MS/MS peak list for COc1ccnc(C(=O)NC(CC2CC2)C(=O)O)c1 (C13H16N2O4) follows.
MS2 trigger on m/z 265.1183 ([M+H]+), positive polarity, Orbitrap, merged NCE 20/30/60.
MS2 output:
**BIG PEAKS [> 30 %]** 126.0544 [C6H8NO2+], 219.1128 [C12H15N2O2+]
**MID-SIZE PEAKS [5–30 %]** 108.0439 [C6H6NO+], 153.0657 [C7H9N2O2+], 154.0495 [C7H8NO3+], 179.0815 [C9H11N2O2+], 201.1020 [C12H13N2O+], 209.0557 [C9H9N2O4+], 265.1184 [C13H17N2O4+]
**SMALL PEAKS [≤ 5 %]** 67.0539 [C5H7+], 93.0204 [C5H3NO+], 165.0656 [C8H9N2O2+]
